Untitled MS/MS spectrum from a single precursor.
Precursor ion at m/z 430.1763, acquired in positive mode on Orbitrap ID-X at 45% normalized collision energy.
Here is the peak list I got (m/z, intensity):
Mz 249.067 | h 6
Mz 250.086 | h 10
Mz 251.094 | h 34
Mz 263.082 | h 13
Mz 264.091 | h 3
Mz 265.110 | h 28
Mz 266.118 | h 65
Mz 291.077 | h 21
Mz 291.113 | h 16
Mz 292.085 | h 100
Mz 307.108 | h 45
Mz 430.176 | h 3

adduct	[M+H]+
neutral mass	429.1689
formula	C25H23N3O4
rdbe	16
groups	amide, methoxy, benzene ring, pyridine, furan
smiles	COc1ccc(-c2cc(C(=O)NN=C(C)c3ccc(C)o3)c3ccccc3n2)c(OC)c1
